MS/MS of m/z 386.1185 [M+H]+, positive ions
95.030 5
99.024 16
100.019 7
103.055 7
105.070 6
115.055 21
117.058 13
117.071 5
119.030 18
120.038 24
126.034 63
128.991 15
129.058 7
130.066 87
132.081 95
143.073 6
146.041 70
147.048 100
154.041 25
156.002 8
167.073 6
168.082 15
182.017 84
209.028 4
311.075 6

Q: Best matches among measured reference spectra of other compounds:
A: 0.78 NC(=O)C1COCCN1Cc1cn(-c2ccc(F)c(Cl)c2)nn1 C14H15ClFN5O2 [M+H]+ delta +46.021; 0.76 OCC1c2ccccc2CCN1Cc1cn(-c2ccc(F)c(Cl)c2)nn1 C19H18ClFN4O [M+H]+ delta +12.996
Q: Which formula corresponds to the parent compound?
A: C19H17ClFN5O
Q: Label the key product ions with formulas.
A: 128.991 C6H3ClF+, 105.070 C8H9+, 103.055 C8H7+, 95.030 C6H4F+
Q: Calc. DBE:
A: 13
Q: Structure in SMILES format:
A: NC(=O)C1Cc2ccccc2CN1Cc1cn(-c2ccc(F)c(Cl)c2)nn1
Q: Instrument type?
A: Bruker timsTOF Pro 2
Q: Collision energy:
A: 60 eV
Q: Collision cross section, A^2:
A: 193.3
